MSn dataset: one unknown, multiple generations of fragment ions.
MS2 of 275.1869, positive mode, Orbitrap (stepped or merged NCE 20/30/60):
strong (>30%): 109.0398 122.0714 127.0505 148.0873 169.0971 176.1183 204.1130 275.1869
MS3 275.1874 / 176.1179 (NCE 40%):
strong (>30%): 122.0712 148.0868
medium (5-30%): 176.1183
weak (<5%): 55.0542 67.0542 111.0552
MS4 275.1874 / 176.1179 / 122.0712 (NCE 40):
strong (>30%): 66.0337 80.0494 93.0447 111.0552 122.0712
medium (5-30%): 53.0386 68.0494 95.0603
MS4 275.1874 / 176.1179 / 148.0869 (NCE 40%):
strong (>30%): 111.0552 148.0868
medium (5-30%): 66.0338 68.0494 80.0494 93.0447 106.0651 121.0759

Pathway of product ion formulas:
C15H23N4O+, minus C5H9NO gives C10H14N3+, minus C4H6 gives C6H8N3+
C15H23N4O+, minus C5H9NO gives C10H14N3+, minus C2H4 gives C8H10N3+
What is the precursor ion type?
[M+H]+
What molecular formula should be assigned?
C15H22N4O
2D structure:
Cc1ccnc(N2CCC(C(=O)N3CCCC3)CC2)n1
